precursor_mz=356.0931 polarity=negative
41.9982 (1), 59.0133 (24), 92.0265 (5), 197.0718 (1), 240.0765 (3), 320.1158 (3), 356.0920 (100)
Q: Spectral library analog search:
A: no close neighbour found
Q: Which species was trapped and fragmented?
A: [M-H]-
Q: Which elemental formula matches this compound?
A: C16H21Cl2N3O2
Q: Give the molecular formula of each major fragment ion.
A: 320.1158 C16H19ClN3O2-, 92.0265 C3H7ClN-, 59.0133 C2H3O2-
Q: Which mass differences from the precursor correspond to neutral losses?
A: ClH (hydrogen chloride) to 320.1158
Q: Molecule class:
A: Organoheterocyclic compounds > Benzimidazoles
Q: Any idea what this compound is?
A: Bendamustine
Q: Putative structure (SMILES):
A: OC(=O)CCCc1nc2cc(N(CCCl)CCCl)ccc2n1C
Q: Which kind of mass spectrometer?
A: Orbitrap ID-X, MSn scans merged into one pseudo-MS2
Q: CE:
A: stepped or merged NCE 20/40/45/60
